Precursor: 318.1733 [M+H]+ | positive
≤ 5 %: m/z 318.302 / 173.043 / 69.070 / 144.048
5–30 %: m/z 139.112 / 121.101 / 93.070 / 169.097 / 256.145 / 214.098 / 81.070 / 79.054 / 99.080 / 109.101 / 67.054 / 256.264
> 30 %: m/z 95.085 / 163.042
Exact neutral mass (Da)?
317.1661
Give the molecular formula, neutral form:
C15H27NO4S
Proposed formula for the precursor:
C15H28NO4S+
Structural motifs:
sulfonamide
Report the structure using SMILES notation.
O=S(=O)(CCC1CCOC1)NC1CCCC12CCOCC2
Instrument:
Orbitrap ID-X
Energy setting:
30% (normalized)
